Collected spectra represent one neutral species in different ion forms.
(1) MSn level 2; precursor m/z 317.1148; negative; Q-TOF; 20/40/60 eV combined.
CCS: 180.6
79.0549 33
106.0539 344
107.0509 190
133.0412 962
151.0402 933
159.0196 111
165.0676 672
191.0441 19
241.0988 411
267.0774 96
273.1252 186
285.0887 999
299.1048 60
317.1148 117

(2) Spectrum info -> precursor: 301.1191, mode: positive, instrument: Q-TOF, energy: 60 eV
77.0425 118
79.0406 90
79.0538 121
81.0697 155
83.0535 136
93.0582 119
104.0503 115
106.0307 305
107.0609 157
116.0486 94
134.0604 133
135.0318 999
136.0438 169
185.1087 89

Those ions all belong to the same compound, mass 318.1221 from 317.1148 as [M-H]-; 318.1224 from 301.1191 as [M+H-H2O]+.
Q: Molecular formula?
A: C16H18N2O5
Q: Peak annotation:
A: from the [M+H-H2O]+ precursor, 135.0318 C7H5NO2+, 134.0604 C8H8NO+, 107.0609 C6H7N2+, 106.0307 C6H4NO+, 81.0697 C6H9+
Q: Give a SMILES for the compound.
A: COC(=O)Nc1cccc(NC(=O)C2CC=CCC2C(=O)O)c1
